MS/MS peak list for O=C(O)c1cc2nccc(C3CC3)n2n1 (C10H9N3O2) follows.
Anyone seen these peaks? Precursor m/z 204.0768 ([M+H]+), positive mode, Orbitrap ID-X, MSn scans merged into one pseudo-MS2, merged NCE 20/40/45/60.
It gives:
204.0768 100
157.0634 10
131.0603 69
118.0524 14
104.0494 21
91.0416 38
65.0384 11
51.0229 13
